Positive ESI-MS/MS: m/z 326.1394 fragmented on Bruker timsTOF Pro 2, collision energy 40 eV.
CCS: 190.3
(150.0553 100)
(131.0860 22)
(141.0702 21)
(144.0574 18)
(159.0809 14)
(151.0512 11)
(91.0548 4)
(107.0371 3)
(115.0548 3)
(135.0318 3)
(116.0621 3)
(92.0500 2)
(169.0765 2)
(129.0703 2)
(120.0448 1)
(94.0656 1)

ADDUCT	[M+H]+
CANDIDATE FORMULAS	C14H22F3NO2S (-0.6 ppm), C19H19NO4 (+2.2 ppm), C11H23N3O6S (+4.2 ppm), C13H28NO2PS2 (+6.8 ppm); 44 CHNOPSFCl formulas within 10 ppm
FORMULA	C19H19NO4
PRECURSOR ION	C19H20NO4+
SMILES	COc1cc(NC(=O)C2CC2c2cccc(C)c2)ccc1C(=O)O
NAME	rac-2-methoxy-4-[(1R,2R)-2-(3-methylphenyl)cyclopropaneamido]benzoic acid
